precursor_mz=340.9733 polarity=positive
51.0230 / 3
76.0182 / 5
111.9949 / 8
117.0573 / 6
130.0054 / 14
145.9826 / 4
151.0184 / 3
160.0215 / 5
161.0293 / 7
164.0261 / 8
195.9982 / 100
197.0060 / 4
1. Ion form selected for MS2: [M+H]+
2. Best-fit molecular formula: C14H10Cl2N2S2
3. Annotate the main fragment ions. 195.9982 C9H7ClNS+; 161.0293 C9H7NS+; 160.0215 C9H6NS+; 111.9949 C5H3ClN+; 76.0182 C5H2N+
4. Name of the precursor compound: 5-chloro-2-({4-[(5-chloro-2-pyridinyl)sulfanyl]-2-butynyl}sulfanyl)pyridine
5. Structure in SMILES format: Clc1ccc(SCC#CCSc2ccc(Cl)cn2)nc1
6. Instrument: Orbitrap ID-X, MSn scans merged into one pseudo-MS2
7. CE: stepped or merged NCE 15/20/40/60
